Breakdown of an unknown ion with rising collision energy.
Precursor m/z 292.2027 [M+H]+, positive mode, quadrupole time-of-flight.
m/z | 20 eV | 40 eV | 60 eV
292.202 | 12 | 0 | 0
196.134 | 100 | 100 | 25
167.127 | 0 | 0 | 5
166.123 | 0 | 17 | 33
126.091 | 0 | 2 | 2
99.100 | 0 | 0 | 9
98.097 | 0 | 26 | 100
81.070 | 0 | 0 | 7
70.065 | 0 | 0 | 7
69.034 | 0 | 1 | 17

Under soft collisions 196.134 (C11H18NO2+) leads; under hard collisions 98.097 (C6H12N+) leads.
Key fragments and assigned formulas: 196.134 C11H18NO2+; 166.123 C10H16NO+; 98.097 C6H12N+; 69.034 C4H5O+. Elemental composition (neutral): C16H25N3O2. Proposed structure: Cc1cc(C)n(CC2CCCCN2C(=O)C2CCOC2)n1. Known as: 2-[(3,5-dimethyl-1H-pyrazol-1-yl)methyl]-1-(oxolane-3-carbonyl)piperidine.
